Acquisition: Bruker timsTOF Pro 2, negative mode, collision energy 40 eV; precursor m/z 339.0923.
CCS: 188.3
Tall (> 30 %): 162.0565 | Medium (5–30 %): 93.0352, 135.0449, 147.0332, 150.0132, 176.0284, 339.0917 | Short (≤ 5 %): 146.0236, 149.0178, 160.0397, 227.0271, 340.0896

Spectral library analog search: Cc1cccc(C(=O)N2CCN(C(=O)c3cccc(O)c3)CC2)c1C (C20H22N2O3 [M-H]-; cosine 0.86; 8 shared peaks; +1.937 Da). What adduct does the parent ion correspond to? [M-H]-. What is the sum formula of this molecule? C17H16N4O2S. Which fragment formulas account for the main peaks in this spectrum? 176.0284 C8H6N3S-; 162.0565 C9H8NO2-; 150.0132 C6H4N3S-; 135.0449 C8H7O2-; 93.0352 C6H5O-. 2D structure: O=C(c1cccc(O)c1)N1CCN(c2ncnc3ccsc23)CC1.
